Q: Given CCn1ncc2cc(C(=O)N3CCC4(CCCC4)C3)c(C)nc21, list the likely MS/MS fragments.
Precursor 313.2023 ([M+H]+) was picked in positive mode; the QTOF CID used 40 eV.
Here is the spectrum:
188.0825 = 100,
160.0880 = 21,
313.2030 = 11,
132.0565 = 10,
190.0981 = 7,
109.1018 = 7,
160.0515 = 6,
152.1079 = 3,
162.0678 = 3,
124.1127 = 2,
81.0705 = 2
Collision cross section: 181.6
